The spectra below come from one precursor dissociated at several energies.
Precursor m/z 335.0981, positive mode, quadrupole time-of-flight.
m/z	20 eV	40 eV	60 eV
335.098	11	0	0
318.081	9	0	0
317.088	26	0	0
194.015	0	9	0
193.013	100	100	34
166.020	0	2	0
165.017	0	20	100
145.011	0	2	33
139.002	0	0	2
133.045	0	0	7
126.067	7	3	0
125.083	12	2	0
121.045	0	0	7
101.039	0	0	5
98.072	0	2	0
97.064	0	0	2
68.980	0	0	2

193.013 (C10H6FOS+) rules the low-energy spectrum, and 165.017 (C9H6FS+) rules the high-energy one.
Ion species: [M+H]+. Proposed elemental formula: C15H15FN4O2S. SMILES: Cc1nc(C(CO)NC(=O)c2sc3cccc(F)c3c2C)n[nH]1.
